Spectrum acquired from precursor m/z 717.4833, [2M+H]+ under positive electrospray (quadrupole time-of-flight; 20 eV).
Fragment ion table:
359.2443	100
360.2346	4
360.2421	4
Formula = C20H30N4O2
Fragments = 359.2443 C20H31N4O2+
